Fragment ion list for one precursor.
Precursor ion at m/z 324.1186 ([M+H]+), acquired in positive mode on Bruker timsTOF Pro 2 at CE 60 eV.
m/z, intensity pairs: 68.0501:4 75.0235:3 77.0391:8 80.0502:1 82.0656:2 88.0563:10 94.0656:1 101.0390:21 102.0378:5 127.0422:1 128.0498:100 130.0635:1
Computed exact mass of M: 323.1104. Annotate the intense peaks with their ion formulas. 128.0498 C9H6N+, 88.0563 C4H7FN+, 77.0391 C6H5+, 68.0501 C4H6N+. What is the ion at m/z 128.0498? C9H6N+. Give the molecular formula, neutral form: C15H18FN3O2S. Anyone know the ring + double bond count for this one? 8. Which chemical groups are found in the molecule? secondary amine, sulfonamide, benzene ring, pyridine, pyrrolidine. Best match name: {[(2S,4S)-4-fluoro-1-(quinoline-5-sulfonyl)pyrrolidin-2-yl]methyl}(methyl)amine. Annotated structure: CNCC1CC(F)CN1S(=O)(=O)c1cccc2ncccc12.
